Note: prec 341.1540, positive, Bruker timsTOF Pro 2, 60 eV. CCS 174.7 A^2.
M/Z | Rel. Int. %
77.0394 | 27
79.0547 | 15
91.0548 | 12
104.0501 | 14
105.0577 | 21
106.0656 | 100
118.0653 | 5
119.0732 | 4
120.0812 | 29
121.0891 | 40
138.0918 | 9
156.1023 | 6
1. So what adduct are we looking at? [M+H]+
2. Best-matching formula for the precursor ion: C16H25N2O4S+
3. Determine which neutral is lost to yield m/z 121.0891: C8H14NO4S
4. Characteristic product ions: 77.0394 = phenyl
5. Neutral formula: C16H24N2O4S
6. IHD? 6
7. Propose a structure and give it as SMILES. CN(C)c1cccc(S(=O)(=O)N2CCC(CCC(=O)O)CC2)c1
